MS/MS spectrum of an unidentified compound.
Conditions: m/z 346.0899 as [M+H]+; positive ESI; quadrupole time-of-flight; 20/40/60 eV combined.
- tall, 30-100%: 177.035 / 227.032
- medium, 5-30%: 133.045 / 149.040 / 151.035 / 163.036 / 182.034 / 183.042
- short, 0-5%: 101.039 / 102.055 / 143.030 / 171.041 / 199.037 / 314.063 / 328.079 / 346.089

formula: C15H14F3NO5
smiles: COC(=O)C(CO)NC(=O)C1=Cc2ccccc2OC1C(F)(F)F
